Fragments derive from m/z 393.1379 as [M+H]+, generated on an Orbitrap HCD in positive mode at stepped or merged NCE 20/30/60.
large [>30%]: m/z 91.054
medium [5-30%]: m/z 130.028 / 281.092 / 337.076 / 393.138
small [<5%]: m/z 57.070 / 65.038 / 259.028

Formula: C21H20N4O2S. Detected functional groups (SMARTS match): thioether; benzene ring. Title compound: 2-benzyl-4-[5-(butan-2-ylsulfanyl)-1,3,4-oxadiazol-2-yl]-1,2-dihydrophthalazin-1-one. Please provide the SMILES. CCC(C)Sc1nnc(-c2nn(Cc3ccccc3)c(=O)c3ccccc23)o1.
